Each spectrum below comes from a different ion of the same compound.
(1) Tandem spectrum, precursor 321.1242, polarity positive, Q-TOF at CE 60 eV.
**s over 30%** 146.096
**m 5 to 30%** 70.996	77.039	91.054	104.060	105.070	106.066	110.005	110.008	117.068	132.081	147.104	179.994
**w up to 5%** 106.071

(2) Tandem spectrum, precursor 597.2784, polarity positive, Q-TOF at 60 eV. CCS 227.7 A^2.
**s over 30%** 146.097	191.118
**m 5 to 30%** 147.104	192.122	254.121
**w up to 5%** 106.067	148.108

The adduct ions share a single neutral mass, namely 298.1350 from 321.1242 as [M+Na]+; 298.1356 from 597.2784 as [2M+H]+.
What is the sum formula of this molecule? C14H22N2O3S. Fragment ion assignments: from the [M+Na]+ precursor, 146.096 C10H12N+; 132.081 C9H10N+; 106.066 C7H8N+; 91.054 C7H7+; 77.039 C6H5+. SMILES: CCC(Nc1ccc(CS(=O)(=O)C(C)C)cc1)C(N)=O.
